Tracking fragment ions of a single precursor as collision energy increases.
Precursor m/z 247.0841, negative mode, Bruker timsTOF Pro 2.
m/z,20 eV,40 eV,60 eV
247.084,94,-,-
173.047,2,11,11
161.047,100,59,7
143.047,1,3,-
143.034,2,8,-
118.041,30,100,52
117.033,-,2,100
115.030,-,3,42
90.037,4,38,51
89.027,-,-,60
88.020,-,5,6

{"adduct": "[M-H]-", "formula": "C11H12N4O3", "smiles": "CC(CNC(=O)c1ccc2[nH]nnc2c1)C(=O)O", "name": "3-[(1H-1,2,3-benzotriazol-5-yl)formamido]-2-methylpropanoic acid"}
